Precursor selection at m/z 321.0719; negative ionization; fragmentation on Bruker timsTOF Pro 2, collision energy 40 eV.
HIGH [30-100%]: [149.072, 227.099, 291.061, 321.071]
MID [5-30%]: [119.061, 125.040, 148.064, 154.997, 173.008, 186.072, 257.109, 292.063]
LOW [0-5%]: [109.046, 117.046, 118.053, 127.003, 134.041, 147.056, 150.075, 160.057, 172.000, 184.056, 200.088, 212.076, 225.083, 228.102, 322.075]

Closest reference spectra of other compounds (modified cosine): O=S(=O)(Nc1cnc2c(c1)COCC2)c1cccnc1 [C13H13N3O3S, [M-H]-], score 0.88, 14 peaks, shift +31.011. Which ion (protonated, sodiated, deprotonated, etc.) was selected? [M-H]-. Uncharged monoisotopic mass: 322.0787. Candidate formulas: C17H19ClO2S (-0.8 ppm), C15H15FN2O3S (+1.4 ppm), C12H19ClF4OS (+3.3 ppm), C9H17F3N2O5S (-5.7 ppm); 84 CHNOPSFCl formulas within 10 ppm. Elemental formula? C15H15FN2O3S. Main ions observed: 291.061 C14H12FN2O2S-, 173.008 C7H6FO2S-, 172.000 C7H5FO2S-, 154.997 C7H4FOS-, 149.072 C8H9N2O-, 148.064 C8H8N2O-, 119.061 C7H7N2-, 117.046 C7H5N2-. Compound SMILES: Cc1ccc(F)cc1S(=O)(=O)Nc1cnc2c(c1)COCC2. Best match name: 5-fluoro-2-methyl-N-{5H,7H,8H-pyrano[4,3-b]pyridin-3-yl}benzene-1-sulfonamide.
